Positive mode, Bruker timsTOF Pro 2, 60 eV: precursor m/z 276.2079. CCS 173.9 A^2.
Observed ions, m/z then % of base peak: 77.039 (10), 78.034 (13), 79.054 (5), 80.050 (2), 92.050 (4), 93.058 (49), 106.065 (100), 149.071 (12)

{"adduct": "[M+H]+", "neutral_mass": "275.1998", "precursor_ion": "C16H26N3O+", "fragments": "149.071 C8H9N2O+; 106.065 C7H8N+; 93.058 C6H7N+; 78.034 C5H4N+; 77.039 C6H5+", "formula": "C16H25N3O", "groups": "urea; pyridine; long alkyl chain", "smiles": "O=C(NCCc1cccnc1)NC1CCCCCCC1"}
